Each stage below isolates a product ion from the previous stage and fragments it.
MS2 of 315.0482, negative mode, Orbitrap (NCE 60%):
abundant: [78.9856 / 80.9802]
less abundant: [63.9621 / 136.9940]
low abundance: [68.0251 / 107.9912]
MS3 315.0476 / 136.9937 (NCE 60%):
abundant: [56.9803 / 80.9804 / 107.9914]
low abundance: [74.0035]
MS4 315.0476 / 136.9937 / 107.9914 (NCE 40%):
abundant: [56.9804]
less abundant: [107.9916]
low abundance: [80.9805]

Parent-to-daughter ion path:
C12H15N2O4S2-, minus C6H12NO3S gives C6H3NOS-, minus CHO gives C5H2NS-
Adduct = [M-H]-
Formula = C12H16N2O4S2
Smiles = CS(=O)(=O)c1cc(C(=O)NCC(=O)N2CCCC2)cs1
